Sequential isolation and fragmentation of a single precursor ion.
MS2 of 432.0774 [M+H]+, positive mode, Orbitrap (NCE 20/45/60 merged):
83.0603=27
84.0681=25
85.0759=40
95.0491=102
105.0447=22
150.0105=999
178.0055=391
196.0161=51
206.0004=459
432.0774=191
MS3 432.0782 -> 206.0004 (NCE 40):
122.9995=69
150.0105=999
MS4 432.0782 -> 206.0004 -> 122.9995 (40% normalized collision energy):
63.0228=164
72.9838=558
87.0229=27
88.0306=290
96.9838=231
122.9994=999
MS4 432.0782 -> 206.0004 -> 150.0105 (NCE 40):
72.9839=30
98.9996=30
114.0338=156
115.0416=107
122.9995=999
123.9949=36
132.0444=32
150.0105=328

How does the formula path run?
C20H19ClN3O4S+ -(C10H14N2O2S)-> C10H5ClNO2+ -(C2O2)-> C8H5ClN+
Identify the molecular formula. C20H18ClN3O4S. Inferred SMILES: c1cc(Cl)cc2c(C(=O)N3CCN(S(=O)(=O)c4ccccc4)CC3)cc(=O)[nH]c12.
